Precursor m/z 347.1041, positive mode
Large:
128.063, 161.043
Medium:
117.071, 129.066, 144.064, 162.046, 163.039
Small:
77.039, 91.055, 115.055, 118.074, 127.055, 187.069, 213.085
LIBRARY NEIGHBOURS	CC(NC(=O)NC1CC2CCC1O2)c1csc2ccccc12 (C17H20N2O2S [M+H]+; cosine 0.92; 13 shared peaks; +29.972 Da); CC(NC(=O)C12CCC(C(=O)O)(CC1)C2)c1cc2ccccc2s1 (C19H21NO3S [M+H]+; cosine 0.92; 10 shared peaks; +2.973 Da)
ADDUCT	[M+H]+
FORMULA	C15H17F3N2O2S
GROUPS	alcohol; urea; benzene ring; thiophene; trifluoromethyl
SMILES	CC(NC(=O)NCCC(O)C(F)(F)F)c1csc2ccccc12
INSTRUMENT	Bruker timsTOF Pro 2
COLLISION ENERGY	20/40/60 eV combined
CCS	171.1
